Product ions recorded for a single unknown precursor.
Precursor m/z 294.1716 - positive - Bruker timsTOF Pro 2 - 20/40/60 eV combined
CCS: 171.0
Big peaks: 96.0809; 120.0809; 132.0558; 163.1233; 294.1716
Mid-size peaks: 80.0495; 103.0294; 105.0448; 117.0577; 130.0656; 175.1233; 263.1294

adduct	[M+H]+
fragments	163.1233 C10H15N2+; 132.0558 C7H6N3+; 120.0809 C8H10N+
formula	C17H19N5
rdbe	11
groups	tertiary amine, aniline nitrogen, nitrile, pyridine, pyrrolidine
smiles	CN1CCC(CNc2ncccc2C#N)C1c1cccnc1
